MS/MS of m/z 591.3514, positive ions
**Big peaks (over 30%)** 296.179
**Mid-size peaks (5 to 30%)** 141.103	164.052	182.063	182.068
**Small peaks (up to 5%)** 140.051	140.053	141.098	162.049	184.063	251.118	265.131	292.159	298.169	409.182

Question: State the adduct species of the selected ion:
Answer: [2M+H]+
Question: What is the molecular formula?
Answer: C15H25N3OS
Question: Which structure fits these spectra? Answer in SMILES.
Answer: CNCC1CCN(C(=O)c2sc(C)nc2CC(C)C)C1
Question: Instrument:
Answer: Bruker timsTOF Pro 2
Question: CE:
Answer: stepped 20/40/60 eV
Question: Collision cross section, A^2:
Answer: 265.3
